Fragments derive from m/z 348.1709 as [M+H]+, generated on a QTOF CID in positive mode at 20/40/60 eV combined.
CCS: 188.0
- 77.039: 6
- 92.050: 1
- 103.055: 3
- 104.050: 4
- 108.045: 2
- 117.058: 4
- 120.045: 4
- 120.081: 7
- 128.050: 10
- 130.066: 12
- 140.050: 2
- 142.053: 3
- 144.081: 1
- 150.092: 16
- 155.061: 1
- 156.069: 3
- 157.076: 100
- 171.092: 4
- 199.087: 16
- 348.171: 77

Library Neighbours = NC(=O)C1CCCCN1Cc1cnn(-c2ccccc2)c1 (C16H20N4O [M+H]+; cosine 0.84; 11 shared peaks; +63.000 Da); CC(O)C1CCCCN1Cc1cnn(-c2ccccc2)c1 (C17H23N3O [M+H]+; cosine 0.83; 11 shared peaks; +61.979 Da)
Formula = C21H21N3O2
Fragments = 199.087 C12H11N2O+; 157.076 C10H9N2+; 150.092 C9H12NO+; 130.066 C9H8N+; 128.050 C9H6N+
Groups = amide, benzene ring, pyrazole
Smiles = CC1COc2ccccc2N1C(=O)CCc1cnn(-c2ccccc2)c1
